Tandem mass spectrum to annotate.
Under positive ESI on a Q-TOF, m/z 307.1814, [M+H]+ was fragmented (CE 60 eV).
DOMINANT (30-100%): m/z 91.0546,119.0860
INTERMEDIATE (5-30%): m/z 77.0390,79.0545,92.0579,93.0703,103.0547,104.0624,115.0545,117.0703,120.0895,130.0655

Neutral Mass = 306.1732
Fragments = 130.0655 C9H8N+; 119.0860 C9H11+; 117.0703 C9H9+; 115.0545 C9H7+; 104.0624 C8H8+; 103.0547 C8H7+; 91.0546 C7H7+; 77.0390 C6H5+
Diagnostic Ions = 130.0655 = indolylmethyl (quinolinium); 91.0546 = benzyl/tropylium; 77.0390 = phenyl
Formula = C20H22N2O
Smiles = Cc1ccc(CN(C)C(=O)Cc2c[nH]c3ccccc23)c(C)c1
Name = N-[(2,4-dimethylphenyl)methyl]-2-(1H-indol-3-yl)-N-methylacetamide
